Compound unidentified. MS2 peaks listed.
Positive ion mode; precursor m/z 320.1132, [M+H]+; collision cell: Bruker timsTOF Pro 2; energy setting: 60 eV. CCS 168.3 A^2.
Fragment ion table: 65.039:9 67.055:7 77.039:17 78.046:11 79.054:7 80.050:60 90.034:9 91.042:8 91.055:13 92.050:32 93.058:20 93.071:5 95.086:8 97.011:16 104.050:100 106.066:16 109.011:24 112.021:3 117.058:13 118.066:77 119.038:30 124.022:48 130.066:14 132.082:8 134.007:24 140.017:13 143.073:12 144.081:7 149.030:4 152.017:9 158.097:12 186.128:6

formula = C14H19F2NO3S
smiles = C(O)(CNc1ccccc1S(=O)(=O)C(F)F)C1CCCC1
